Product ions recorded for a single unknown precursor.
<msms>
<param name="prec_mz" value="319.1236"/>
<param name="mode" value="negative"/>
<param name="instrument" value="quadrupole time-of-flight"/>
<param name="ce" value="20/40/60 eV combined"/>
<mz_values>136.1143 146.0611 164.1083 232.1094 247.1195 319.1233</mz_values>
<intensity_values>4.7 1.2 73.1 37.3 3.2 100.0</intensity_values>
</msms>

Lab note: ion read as [M-H]-, so M = 319.1236 + 1.0073 = 320.1309 Da.
Taking C15H20N4O2S from the 48 candidates at 10 ppm (+0.6 ppm error, RDBE 8).
Key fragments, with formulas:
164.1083 C10H14NO-, loss of C5H5N3OS
136.1143 C9H14N-, loss of C6H5N3O2S
Spectrum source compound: CCc1nnc(NC(=O)N2CCC(C)CC2c2ccco2)s1, C15H20N4O2S.
